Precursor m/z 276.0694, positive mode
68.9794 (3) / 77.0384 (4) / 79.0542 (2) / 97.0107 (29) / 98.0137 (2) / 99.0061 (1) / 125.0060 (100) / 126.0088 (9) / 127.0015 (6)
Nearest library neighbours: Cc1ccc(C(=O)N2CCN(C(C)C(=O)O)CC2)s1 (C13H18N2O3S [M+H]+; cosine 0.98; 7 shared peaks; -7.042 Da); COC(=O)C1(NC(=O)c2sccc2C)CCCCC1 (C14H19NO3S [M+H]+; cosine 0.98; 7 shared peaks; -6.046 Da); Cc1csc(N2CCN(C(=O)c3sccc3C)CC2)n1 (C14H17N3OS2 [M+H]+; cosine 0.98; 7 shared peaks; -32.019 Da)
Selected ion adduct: [M+H]+
Formula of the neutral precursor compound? C14H13NO3S
Give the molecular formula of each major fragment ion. 125.0060 C6H5OS+, 97.0107 C5H5S+, 77.0384 C6H5+
Note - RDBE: 9
Notes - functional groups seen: carboxylic acid, amide, benzene ring, thiophene
Tentative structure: Cc1ccc(C(=O)Nc2ccc(C(=O)O)c(C)c2)s1
Which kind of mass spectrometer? Bruker timsTOF Pro 2
Which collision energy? 60 eV
CCS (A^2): 165.1
